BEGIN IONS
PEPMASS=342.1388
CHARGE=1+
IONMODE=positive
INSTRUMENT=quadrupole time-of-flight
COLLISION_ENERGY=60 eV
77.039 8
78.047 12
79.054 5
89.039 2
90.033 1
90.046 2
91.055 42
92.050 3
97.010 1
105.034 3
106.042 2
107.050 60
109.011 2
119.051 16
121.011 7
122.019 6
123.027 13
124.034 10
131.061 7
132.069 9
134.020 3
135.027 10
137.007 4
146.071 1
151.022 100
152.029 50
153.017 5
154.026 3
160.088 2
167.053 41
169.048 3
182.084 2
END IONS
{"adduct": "[M+H]+", "precursor_ion": "C17H20N5OS+", "diagnostic_ions": "91.055 = benzyl/tropylium, 77.039 = phenyl", "formula": "C17H19N5OS", "smiles": "COc1cc(CNc2cccc(-n3nnnc3C)c2)ccc1SC"}
